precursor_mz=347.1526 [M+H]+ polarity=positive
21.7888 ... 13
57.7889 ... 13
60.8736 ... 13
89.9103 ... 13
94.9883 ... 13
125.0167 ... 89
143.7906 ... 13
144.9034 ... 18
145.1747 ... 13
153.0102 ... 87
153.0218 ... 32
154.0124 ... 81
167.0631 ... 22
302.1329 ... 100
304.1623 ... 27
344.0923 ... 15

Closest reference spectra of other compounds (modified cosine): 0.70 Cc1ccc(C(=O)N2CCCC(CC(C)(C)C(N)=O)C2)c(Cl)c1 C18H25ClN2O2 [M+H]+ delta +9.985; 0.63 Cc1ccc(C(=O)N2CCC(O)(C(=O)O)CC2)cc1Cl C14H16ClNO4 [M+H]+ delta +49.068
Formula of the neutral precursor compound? C19H23ClN2O2
Top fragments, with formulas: 302.1329 C18H21ClNO+; 125.0167 C7H6Cl+
Neutral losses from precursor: CH3NO (formamide (or NH3 + CO)) to 302.1329
What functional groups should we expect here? amide; benzene ring; aryl chloride
Molecular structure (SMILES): Cc1ccc(C(=O)NC2(C(N)=O)C3CC4CC(C3)CC2C4)c(Cl)c1
Which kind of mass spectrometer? Bruker timsTOF Pro 2
CE: stepped 20/40/60 eV
Collision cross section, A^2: 262.5
